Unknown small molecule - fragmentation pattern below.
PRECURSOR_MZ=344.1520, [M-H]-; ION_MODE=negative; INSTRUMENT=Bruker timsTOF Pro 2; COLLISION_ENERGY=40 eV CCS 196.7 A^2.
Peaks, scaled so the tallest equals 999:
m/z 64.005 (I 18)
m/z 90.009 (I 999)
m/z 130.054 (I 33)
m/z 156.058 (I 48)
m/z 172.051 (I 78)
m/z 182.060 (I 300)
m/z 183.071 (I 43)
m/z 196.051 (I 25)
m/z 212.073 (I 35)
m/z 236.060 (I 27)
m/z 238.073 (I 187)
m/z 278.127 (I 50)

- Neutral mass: 345.1590
- Formula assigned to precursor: C20H18N5O-
- Which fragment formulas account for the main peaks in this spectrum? 238.073 C12H8N5O-, 156.058 C9H6N3-, 90.009 C4N3-
- Interpret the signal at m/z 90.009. C4N3-
- The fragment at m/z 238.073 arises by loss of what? C8H10
- Proposed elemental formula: C20H19N5O
- Rings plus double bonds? 14
- Anyone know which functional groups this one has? amide; nitrile; benzene ring; pyrazole
- Best-matching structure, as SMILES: CC(CNC(=O)c1ccc(-n2ncc(C#N)c2N)cc1)c1ccccc1
